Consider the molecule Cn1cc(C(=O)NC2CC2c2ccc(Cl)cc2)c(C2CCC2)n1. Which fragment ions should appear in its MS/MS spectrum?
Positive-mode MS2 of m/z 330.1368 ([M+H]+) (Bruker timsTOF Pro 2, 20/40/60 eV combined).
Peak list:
major (> 30 %): 163.0868, 135.0556, 330.1374
moderate (5–30 %): 116.0622, 115.0545, 151.0313, 82.0289, 135.0923, 302.1051, 109.0764, 94.0651
minor (≤ 5 %): 125.0155
Collision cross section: 183.9
